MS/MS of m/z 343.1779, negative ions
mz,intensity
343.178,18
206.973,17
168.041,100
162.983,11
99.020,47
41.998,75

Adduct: [M-H]-
Candidate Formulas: C18H24N4O3 (+1.0 ppm), C11H24N10OS (-1.0 ppm), C13H24F4N4O2 (+4.8 ppm); 22 CHNOPSFCl formulas within 5 ppm
Formula: C18H24N4O3
Fragments: 168.041 C6H6N3O3-, 99.020 C3H3N2O2-, 41.998 CNO-
Rdbe: 9
Groups: imide, urea, benzene ring, piperidine
Smiles: O=C(NCCN1C(=O)CNC1=O)N1CCC(Cc2ccccc2)CC1
Instrument: Orbitrap ID-X
Collision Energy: 30% (normalized)
